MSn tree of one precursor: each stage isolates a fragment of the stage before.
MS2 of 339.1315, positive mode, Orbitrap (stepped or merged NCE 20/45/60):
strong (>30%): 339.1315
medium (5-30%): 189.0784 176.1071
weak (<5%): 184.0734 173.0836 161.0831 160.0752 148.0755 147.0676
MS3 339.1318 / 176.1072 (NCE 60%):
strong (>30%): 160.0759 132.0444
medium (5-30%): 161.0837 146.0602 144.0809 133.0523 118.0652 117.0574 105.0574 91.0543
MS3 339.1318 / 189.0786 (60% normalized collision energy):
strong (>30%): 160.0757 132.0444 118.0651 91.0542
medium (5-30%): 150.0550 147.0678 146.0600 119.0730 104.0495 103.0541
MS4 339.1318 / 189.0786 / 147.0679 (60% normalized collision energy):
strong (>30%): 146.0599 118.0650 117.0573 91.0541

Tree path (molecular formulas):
C17H20N2NaO4+, minus C6H6NNaO3 gives C11H14NO+
C17H20N2NaO4+, minus C6H9NNaO2 gives C11H11NO2+, minus C2H2O gives C9H9NO+
adduct: [M+Na]+
formula: C17H20N2O4
smiles: COc1cccc2c1N(C(=O)COCc1cc(C)on1)CCC2
